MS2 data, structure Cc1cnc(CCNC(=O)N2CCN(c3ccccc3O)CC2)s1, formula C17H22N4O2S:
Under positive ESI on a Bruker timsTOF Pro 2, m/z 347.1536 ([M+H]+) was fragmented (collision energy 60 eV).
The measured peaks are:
**+ 0-5%** 92.051 [C6H6N+], 108.081 [C7H10N+], 118.065 [C8H8N+], 122.060 [C7H8NO+], 179.118 [C10H15N2O+]
**++ 5-30%** 73.012, 91.055, 113.030 [C5H7NS+], 120.045 [C7H6NO+], 136.077 [C8H10NO+], 169.044 [C7H9N2OS+]
**+++ 30-100%** 126.038 [C6H8NS+]
CCS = 189.5
